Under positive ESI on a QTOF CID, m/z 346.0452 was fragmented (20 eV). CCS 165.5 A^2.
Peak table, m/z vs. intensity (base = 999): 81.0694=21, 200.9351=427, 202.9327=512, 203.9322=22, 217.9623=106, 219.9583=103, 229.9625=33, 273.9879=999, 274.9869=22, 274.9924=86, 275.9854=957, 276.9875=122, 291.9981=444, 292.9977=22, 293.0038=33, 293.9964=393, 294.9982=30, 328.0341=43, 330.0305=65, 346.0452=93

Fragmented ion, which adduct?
[M+H]+
Neutral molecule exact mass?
345.0376
Best-matching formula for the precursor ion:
C14H18BrFNO3+
What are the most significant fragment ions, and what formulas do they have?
291.9981 C10H12BrFNO3+; 273.9879 C10H10BrFNO2+; 200.9351 C7H3BrFO+
What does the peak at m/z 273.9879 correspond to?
C10H10BrFNO2+
To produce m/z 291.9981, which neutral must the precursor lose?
C4H6
Neutral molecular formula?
C14H17BrFNO3
Degrees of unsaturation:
6
What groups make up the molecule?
amide; alcohol; benzene ring; aryl fluoride; aryl bromide
Molecule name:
2-bromo-N-[3-(cyclopropylmethoxy)-2-hydroxypropyl]-6-fluorobenzamide
In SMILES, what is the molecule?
O=C(NCC(O)COCC1CC1)c1c(F)cccc1Br
